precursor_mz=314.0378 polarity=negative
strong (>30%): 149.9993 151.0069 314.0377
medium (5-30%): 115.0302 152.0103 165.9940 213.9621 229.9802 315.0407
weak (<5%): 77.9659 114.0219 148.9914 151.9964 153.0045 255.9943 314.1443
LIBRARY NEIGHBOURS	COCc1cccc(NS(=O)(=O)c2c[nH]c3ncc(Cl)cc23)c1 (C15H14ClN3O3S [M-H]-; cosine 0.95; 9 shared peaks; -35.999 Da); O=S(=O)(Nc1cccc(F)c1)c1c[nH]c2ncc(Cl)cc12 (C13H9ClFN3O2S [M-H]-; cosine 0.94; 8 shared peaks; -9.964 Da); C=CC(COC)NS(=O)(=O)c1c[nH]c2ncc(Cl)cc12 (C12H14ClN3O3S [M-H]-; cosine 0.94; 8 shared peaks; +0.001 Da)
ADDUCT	[M-H]-
FORMULA	C12H14ClN3O3S
PRECURSOR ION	C12H13ClN3O3S-
FRAGMENTS	229.9802 C7H5ClN3O2S-, 151.0069 C7H4ClN2-, 115.0302 C7H3N2-
SMILES	C1C(NS(=O)(=O)c2c[nH]c3ncc(Cl)cc23)CC1(C)O
INSTRUMENT	Bruker timsTOF Pro 2
COLLISION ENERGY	stepped 20/40/60 eV
CCS	166.1
